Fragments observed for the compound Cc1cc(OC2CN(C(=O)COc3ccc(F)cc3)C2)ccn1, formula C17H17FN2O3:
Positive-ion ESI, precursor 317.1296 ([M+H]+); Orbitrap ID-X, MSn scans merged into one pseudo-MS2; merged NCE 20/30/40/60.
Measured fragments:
strong (>30%): 317.1293 [C17H18FN2O3+] 110.0598 [C6H8NO+] 97.0445 [C6H6F+] 125.0395 [C7H6FO+] 75.0228 [C6H3+]
medium (5-30%): 234.0925 123.0351 56.0493 [C3H6N+] 164.0505 [C9H7FNO+] 262.0873 113.0395 [C6H6FO+] 109.0457
